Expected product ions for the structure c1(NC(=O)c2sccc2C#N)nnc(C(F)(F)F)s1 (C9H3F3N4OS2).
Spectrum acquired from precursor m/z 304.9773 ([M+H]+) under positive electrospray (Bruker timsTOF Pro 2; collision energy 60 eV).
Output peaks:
135.986:100[C6H2NOS+] 107.991:23 64.019:7
CCS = 156.2
